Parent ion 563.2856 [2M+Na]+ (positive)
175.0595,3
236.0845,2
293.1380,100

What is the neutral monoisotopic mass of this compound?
270.1481
Deduce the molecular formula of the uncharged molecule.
C15H18N4O
Top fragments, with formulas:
293.1380 C15H18N4NaO+
What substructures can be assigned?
amide, benzene ring
In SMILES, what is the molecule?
Cc1n[nH]c(CC(=O)N2CC(C)C2c2ccccc2)n1
Instrument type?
Bruker timsTOF Pro 2
CE:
20/40/60 eV combined
CCS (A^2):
229.7
